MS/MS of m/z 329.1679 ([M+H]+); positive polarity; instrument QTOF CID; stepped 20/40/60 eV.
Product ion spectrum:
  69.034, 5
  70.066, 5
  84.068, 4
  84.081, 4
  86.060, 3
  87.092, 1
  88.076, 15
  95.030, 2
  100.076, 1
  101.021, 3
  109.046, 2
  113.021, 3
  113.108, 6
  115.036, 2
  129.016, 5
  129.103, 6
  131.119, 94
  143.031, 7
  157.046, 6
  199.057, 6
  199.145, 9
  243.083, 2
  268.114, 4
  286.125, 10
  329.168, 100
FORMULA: C16H22F2N2O3
SMILES: c1c(F)ccc(OCCCC(=O)N2CCN(CCO)CC2)c1F
